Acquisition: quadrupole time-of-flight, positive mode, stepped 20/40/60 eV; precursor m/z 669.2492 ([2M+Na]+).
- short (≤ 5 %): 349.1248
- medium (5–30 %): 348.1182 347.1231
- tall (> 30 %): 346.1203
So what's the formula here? C15H21N3O3S
Which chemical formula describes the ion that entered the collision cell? C30H42N6NaO6S2+
